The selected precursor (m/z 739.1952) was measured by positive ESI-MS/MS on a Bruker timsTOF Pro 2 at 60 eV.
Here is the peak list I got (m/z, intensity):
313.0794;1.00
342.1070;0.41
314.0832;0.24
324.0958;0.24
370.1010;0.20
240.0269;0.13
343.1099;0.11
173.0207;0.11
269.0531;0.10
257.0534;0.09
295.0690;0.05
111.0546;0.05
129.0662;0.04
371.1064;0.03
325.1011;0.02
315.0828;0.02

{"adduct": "[2M+H]+", "neutral_mass": "369.0936", "precursor_ion": "C32H29F6N6O8+", "formula": "C16H14F3N3O4", "smiles": "O=C1CN(C(=O)c2cc(-c3ccccc3C(F)(F)F)on2)CC(CO)N1"}
